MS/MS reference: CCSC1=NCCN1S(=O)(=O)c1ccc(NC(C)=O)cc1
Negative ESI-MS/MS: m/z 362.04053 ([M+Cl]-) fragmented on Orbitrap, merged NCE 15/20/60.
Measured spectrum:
strong (>30%): 326.06215 133.05215
medium (5-30%): 149.04695 134.02348 122.02371 197.01369 94.02889 92.04974
weak (<5%): 136.03976
